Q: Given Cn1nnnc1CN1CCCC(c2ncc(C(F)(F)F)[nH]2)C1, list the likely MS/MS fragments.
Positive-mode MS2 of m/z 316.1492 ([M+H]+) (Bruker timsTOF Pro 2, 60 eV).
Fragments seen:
#mz	INTENSITY
96.081	28
143.042	100
149.041	14
163.049	89
168.050	6
169.058	19
189.064	18
232.106	6
